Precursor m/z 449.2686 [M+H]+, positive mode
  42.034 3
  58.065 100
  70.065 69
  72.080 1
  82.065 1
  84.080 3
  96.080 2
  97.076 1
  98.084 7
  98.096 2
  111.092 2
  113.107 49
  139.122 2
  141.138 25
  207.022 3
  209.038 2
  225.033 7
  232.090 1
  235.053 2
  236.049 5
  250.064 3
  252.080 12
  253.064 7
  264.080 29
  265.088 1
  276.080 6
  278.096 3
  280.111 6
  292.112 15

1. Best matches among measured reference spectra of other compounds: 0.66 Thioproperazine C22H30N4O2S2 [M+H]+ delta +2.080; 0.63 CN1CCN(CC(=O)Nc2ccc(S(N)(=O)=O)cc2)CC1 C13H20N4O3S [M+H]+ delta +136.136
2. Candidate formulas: C27H38F2OS (+0.4 ppm), C21H38ClFN4O3 (-0.7 ppm), C22H36N6O2S (-1.6 ppm), C17H39F3N6S2 (-3.7 ppm), C21H40F4O3S (-4.7 ppm); 49 CHNOPSFCl formulas within 5 ppm
3. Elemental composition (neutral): C22H36N6O2S
4. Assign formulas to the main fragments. 292.112 C14H18N3O2S+, 264.080 C12H14N3O2S+, 252.080 C11H14N3O2S+, 141.138 C8H17N2+, 113.107 C6H13N2+, 98.084 C5H10N2+, 70.065 C4H8N+, 58.065 C3H8N+
5. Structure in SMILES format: CCOC(=O)c1sc2nc(CN(C)C)nc(N(C)CCCN3CCN(C)CC3)c2c1C
6. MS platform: Orbitrap ID-X
7. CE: NCE 60%
